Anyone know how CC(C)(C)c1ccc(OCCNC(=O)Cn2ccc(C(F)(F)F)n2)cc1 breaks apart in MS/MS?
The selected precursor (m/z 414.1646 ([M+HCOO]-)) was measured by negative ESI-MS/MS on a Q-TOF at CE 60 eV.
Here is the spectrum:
133.066 4 C9H9O-
134.075 6
135.016 3 C4H2F3N2-
149.097 100 C10H13O-
